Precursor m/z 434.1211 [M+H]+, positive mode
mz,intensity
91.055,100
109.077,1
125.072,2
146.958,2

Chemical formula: C20H23N3O4S2
Peak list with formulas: 91.055 C7H7+
Diagnostic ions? 91.055 = benzyl/tropylium
Identify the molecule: ethyl 2-(1-benzyl-3,5-dimethyl-1H-pyrazol-4-yl)-2-(thiophene-2-sulfonamido)acetate
Which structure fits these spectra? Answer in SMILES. O=S(=O)(NC(C(=O)OCC)c1c(C)nn(Cc2ccccc2)c1C)c1cccs1
Instrument: Bruker timsTOF Pro 2
Energy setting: 60 eV
Collision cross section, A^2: 199.9
